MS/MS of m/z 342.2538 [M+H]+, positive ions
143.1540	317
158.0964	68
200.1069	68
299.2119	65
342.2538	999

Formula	C21H31N3O
Precursor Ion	C21H32N3O+
Groups	amide, tertiary amine, benzene ring, indole, piperazine
Smiles	CCn1ccc2ccc(CCC(=O)N3CCN(CC(C)C)CC3)cc21
Name	3-(1-ETHYL-1H-INDOL-6-YL)-1-[4-(2-METHYLPROPYL)PIPERAZIN-1-YL]PROPAN-1-ONE
Instrument	Orbitrap ID-X
Collision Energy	20% (normalized)
